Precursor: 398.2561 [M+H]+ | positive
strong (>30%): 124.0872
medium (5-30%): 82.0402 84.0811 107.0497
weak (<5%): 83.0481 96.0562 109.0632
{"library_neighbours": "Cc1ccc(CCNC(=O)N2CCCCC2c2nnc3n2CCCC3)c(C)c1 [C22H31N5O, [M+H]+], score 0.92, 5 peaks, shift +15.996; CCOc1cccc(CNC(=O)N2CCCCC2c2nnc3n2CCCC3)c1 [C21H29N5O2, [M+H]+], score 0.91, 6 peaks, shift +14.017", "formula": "C22H31N5O2", "smiles": "CCCOc1ccc(CNC(=O)N2CCCCC2c2nnc3n2CCCC3)cc1", "instrument": "Bruker timsTOF Pro 2", "collision_energy": "60 eV", "ccs": "194.7"}
